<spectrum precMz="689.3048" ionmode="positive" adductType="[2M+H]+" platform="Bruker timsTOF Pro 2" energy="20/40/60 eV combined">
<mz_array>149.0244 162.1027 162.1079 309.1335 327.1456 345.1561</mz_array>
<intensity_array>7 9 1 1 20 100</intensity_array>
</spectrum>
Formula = C17H20N4O4
Smiles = Cn1cnnc1C1CC(O)C(CNC(=O)c2cccc3c2OCO3)C1
